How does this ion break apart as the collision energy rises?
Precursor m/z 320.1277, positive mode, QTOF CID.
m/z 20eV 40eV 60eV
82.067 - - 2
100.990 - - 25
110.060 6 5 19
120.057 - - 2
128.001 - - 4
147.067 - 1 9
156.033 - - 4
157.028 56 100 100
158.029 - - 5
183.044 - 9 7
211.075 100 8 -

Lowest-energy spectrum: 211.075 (C9H12ClN4+) on top. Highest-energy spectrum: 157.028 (C5H6ClN4+) on top.
Adduct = [M+H]+
Fragments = 211.075 C9H12ClN4+; 157.028 C5H6ClN4+; 110.060 C6H8NO+
Formula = C15H18ClN5O
Smiles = Cc1cnccc1OC1CCN(c2ncnc(N)c2Cl)CC1
